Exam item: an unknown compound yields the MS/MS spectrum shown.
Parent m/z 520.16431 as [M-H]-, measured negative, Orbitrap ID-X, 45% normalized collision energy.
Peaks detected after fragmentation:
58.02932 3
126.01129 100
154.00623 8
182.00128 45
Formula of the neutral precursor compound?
C28H28ClN3O5
Top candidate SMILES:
N1(C(=O)COCC(=O)Nc2ccc(Cl)cc2C(=O)O)CCN(C(c2ccccc2)c2ccccc2)CC1
